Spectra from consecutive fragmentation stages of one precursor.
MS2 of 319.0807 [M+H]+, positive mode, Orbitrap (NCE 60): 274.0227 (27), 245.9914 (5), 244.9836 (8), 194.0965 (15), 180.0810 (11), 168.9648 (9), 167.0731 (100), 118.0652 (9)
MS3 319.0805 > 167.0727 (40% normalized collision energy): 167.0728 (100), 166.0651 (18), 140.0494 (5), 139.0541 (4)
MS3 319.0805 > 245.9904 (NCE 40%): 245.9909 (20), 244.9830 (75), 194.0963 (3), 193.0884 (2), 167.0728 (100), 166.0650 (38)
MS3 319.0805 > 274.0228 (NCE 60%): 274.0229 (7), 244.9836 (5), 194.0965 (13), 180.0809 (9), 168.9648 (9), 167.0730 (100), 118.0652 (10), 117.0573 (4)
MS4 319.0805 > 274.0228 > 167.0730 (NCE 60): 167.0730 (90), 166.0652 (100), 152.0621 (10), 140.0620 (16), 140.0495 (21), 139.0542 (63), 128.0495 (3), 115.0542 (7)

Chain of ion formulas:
C16H20BrN2+ -(C4H11BrN)-> C12H9N+
C16H20BrN2+ -(C4H11N)-> C12H9BrN+
C16H20BrN2+ -(C2H7N)-> C14H13BrN+ -(C2H4Br)-> C12H9N+
{"formula": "C16H19BrN2", "class": "Pyridines and derivatives / Pheniramines", "name": "Brompheniramine", "smiles": "c1ccc(C(CCN(C)C)c2ccc(Br)cc2)nc1"}
